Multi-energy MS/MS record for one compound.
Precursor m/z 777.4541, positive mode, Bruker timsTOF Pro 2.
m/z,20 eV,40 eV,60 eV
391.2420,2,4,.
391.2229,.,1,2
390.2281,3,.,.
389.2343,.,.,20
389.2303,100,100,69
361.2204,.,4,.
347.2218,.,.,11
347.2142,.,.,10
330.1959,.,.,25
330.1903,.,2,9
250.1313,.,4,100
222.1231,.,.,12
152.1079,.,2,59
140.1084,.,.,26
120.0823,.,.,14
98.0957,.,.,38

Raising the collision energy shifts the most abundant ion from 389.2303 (C19H29N6O3+) to 250.1313 (C11H16N5O2+).
Which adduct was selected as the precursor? [2M+H]+. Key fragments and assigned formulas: 389.2303 C19H29N6O3+; 250.1313 C11H16N5O2+; 222.1231 C11H16N3O2+; 140.1084 C8H14NO+; 120.0823 C8H10N+; 98.0957 C6H12N+. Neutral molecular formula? C19H28N6O3. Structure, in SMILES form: COCCn1nnc2c1CC(c1nc(C3(NC(C)=O)CCCCC3)no1)CC2.
